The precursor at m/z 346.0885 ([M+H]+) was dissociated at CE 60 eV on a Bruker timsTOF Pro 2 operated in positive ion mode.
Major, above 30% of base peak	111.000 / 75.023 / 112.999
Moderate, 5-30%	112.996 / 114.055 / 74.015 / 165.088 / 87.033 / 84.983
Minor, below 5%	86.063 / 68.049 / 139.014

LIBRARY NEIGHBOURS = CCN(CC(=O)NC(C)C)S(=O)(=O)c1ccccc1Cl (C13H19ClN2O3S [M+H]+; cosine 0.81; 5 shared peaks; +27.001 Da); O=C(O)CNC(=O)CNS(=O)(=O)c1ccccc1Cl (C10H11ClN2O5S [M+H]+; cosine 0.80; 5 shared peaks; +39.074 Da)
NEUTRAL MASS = 345.0802
FORMULA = C15H20ClNO4S
PRECURSOR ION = C15H21ClNO4S+
RDBE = 6
NAME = tert-butyl 1-(2-chlorobenzenesulfonyl)pyrrolidine-3-carboxylate
SMILES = CC(C)(C)OC(=O)C1CCN(S(=O)(=O)c2ccccc2Cl)C1
